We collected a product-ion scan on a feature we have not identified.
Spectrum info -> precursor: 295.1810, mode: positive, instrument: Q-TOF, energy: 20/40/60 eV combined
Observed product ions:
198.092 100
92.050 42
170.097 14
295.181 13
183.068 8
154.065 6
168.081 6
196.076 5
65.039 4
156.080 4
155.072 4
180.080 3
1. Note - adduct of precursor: [M+H]+
2. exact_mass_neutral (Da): 294.1732
3. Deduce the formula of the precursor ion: C19H23N2O+
4. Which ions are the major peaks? 198.092 C13H12NO+, 183.068 C12H9NO+, 170.097 C12H12N+, 154.065 C11H8N+, 92.050 C6H6N+
5. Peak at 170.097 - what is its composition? C12H12N+
6. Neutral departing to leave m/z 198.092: C6H11N
7. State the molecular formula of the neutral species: C19H22N2O
8. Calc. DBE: 10
9. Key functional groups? secondary amine; benzene ring; pyridine
10. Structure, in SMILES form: c1ccc(COc2ccccc2CNC2C3CCCC32)nc1
